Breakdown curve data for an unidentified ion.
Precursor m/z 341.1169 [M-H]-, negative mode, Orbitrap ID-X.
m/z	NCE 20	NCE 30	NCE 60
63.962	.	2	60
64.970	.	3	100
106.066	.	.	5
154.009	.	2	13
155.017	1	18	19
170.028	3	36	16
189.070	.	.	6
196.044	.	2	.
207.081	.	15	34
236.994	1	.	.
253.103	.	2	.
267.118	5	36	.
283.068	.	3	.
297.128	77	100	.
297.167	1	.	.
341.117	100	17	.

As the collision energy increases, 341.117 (C15H21N2O5S-) gives way to 64.970 (HO2S-) as the dominant ion.
Peak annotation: 297.128 C14H21N2O3S-, 267.118 C13H19N2O2S-, 207.081 C7H15N2O3S-, 170.028 C7H8NO2S-, 155.017 C7H7O2S-, 154.009 C7H6O2S-, 64.970 HO2S-, 63.962 O2S-. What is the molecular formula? C15H22N2O5S. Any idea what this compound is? 3-methyl-4-{[2-(1,4-oxazepan-4-yl)ethyl]sulfamoyl}benzoic acid. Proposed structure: Cc1cc(C(=O)O)ccc1S(=O)(=O)NCCN1CCCOCC1.
